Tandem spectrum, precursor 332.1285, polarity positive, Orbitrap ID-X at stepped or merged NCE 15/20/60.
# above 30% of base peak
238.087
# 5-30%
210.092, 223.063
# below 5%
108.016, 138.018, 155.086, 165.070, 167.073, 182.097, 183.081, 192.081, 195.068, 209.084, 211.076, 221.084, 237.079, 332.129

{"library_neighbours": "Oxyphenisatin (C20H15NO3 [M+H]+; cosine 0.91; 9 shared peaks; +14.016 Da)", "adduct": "[M+H]+", "formula": "C21H17NO3", "precursor_ion": "C21H18NO3+", "groups": "lactam, phenol, benzene ring", "name": "BHPI", "smiles": "Cc1cccc2c1NC(=O)C2(c1ccc(O)cc1)c1ccc(O)cc1"}
